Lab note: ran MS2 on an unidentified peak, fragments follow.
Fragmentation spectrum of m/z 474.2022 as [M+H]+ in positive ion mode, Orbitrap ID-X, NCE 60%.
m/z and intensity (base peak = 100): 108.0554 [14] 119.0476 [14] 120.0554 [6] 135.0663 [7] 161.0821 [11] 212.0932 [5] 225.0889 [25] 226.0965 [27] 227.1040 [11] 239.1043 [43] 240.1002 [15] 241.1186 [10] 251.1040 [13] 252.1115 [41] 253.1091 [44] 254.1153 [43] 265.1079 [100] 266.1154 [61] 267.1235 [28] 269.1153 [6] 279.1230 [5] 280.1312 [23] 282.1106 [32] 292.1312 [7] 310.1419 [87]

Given [M+H]+, one obtains M = 474.2022 - 1.0073 = 473.1949 Da.
Mass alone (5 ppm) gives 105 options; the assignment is C20H27N9O3S, error -1.8 ppm, RDBE 12.
Explaining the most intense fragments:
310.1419 C15H16N7O+, loss of C5H12N2O2S
282.1106 C13H12N7O+, loss of C7H16N2O2S
266.1154 C13H12N7+, loss of C7H16N2O3S
254.1153 C12H12N7+, loss of C8H16N2O3S
253.1091 C14H13N4O+, loss of C6H15N5O2S
Candidate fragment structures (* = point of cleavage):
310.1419 *Cc1cn2cc(-c3cnc(N)nc3)nc(N3CCOCC3)c2n1
All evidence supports C20H27N9O3S with the connectivity c1(-c2cnc(N)nc2)cn2cc(CN3CCN(S(C)(=O)=O)CC3)nc2c(N2CCOCC2)n1.
